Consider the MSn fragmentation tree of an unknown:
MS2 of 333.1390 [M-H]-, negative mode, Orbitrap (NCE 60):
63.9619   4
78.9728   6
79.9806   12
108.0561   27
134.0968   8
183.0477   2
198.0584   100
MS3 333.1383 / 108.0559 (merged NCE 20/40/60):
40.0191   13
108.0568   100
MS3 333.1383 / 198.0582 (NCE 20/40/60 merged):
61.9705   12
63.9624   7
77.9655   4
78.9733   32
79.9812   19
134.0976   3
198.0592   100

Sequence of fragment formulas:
C16H21N4O2S-, minus C11H15NO2S gives C5H6N3-
C16H21N4O2S-, minus C9H11O gives C7H10N4OS-
Suggest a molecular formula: C16H22N4O2S. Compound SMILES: Cc1ccc(NCCNS(=O)(=O)c2cc(C)c(C)cc2C)nn1.
